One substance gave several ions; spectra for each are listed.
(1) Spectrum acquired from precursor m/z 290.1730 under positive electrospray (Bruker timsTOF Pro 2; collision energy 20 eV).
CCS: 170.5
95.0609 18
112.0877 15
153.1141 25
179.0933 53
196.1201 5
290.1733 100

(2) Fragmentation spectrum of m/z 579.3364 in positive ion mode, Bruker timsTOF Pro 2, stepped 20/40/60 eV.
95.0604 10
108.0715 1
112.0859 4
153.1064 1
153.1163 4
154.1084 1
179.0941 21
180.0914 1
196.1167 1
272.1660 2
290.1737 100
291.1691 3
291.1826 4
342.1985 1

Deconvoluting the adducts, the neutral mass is 289.1657 from 290.1730 as [M+H]+; 289.1646 from 579.3364 as [2M+H]+.
FORMULA: C13H19N7O
FRAGMENTS: from the [2M+H]+ precursor, 290.1737 C13H20N7O+, 179.0941 C8H11N4O+, 112.0859 C5H10N3+, 95.0604 C5H7N2+
SMILES: CN1CCn2nc(NC(=O)NCCc3cn[nH]c3)cc2C1
